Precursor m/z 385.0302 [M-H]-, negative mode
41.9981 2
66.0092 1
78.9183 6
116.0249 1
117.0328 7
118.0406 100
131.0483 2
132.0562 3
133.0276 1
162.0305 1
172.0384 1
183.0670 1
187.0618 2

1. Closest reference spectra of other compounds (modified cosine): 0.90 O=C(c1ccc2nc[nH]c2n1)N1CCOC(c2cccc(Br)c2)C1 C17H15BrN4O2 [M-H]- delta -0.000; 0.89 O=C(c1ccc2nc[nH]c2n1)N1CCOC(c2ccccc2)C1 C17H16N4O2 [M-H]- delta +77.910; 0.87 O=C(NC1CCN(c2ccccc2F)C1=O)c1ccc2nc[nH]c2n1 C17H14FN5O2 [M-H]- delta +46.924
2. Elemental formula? C17H15BrN4O2
3. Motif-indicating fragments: 78.9183 = bromide, 41.9981 = cyanate
4. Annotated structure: O=C(c1ccc2[nH]cnc2n1)N1CCOC(c2ccc(Br)cc2)C1
5. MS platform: Orbitrap ID-X
6. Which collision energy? NCE 60%
